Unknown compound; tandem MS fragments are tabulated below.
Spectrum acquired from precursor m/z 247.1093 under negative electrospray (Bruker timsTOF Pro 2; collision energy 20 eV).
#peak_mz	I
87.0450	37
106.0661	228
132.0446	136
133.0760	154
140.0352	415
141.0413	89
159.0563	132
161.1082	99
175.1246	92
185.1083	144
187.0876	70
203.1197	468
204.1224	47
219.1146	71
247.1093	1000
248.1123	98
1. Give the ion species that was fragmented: [M-H]-
2. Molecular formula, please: C13H16N2O3
3. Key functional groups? carboxylic acid; lactam; tertiary amine; benzene ring
4. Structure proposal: CCC(C(=O)O)N1CC(=O)Nc2ccccc2C1
5. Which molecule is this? 2-(2-oxo-2,3,4,5-tetrahydro-1H-1,4-benzodiazepin-4-yl)butanoic acid
